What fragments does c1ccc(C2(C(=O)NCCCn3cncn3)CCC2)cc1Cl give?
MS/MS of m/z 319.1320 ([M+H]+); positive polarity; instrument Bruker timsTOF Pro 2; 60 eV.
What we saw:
(137.0164;100) (130.0787;29) (129.0708;20) (102.0472;20) (125.0163;17) (115.0552;11) (101.0394;9) (128.0630;7) (116.0623;6) (165.0114;5) (165.0475;5) (151.0318;4) (166.0447;2) (127.0553;2) (222.0690;2)
Collision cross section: 170.7
